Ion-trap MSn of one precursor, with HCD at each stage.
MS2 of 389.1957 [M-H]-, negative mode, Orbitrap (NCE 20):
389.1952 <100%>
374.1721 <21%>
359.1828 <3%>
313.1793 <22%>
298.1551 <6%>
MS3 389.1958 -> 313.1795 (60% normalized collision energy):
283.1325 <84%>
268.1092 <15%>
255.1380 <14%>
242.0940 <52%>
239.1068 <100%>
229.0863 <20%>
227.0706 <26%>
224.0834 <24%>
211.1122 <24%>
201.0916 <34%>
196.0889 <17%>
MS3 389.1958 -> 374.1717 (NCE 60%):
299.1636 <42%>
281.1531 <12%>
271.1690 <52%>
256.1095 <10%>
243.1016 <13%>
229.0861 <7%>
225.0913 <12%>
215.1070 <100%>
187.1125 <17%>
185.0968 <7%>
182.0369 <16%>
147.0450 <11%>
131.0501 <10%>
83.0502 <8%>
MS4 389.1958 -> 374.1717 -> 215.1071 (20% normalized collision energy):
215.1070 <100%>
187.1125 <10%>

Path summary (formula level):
C22H29O6- -(C2H4O3)-> C20H25O3-
C22H29O6- -(CH3)-> C21H26O6- -(C7H11O4)-> C14H15O2-
FORMULA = C22H30O6
SMILES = COc1c(C(C)C)c(O)c(O)c2c1C(OC)C1OC(=O)C23CCCC(C)(C)C13
NAME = 11,12-Dihydroxy-7,14-dimethoxy-8,11,13-abietatrien-20,6-olide
REPORTED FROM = Salvia rosmarinus, Salvia officinalis
